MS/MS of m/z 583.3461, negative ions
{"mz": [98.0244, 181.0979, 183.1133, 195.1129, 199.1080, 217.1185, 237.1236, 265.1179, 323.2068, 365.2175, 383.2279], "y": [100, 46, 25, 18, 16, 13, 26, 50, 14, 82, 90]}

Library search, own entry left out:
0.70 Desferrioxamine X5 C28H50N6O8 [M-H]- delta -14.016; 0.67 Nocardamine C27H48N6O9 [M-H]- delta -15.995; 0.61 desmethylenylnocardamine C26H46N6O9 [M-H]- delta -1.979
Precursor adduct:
[M-H]-
Candidate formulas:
C27H48N6O8 (0.0 ppm), C21H46F6N10S (+0.3 ppm), C26H51F6N2O3P (-1.3 ppm); 112 CHNOPSFCl formulas within 5 ppm
MolecularFormula:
C27H48N6O8
Into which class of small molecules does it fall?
Phenylpropanoids and polyketides > Macrolactams
Assigned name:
dehydroxynocardamine
Molecular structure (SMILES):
O=C1CCC(=O)NCCCCCN(O)C(=O)CCC(=O)NCCCCCN(O)C(=O)CCC(=O)NCCCCCN1
Has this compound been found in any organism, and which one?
Streptomyces lividans
Instrument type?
Orbitrap ID-X
Collision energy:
30% (normalized)
